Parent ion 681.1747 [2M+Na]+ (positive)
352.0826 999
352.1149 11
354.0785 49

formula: C17H16ClN3O2
instrument: Bruker timsTOF Pro 2
collision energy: 20 eV
ccs: 242.7
